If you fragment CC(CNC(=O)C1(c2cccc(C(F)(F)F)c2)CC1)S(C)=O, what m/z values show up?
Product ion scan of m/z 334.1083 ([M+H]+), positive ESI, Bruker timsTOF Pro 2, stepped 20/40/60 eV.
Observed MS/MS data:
270.1110 100
185.0575 65
165.0512 56
145.0451 12
116.0623 11
164.0435 9
115.0546 5
213.0533 4
334.1091 3
183.0421 3
159.0414 2
